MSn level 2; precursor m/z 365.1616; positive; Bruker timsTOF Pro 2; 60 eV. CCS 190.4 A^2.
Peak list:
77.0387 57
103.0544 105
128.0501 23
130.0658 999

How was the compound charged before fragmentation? [M+H]+. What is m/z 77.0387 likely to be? C6H5+. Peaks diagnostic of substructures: 77.0387 = phenyl. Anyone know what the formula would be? C20H20N4O3. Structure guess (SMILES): N(C(=O)N(CC)Cc1ccc2[nH]ccc2c1)c1ccc2c(c1)OCC(=O)N2. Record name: 3-ethyl-3-[(1H-indol-5-yl)methyl]-1-(3-oxo-3,4-dihydro-2H-1,4-benzoxazin-7-yl)urea.
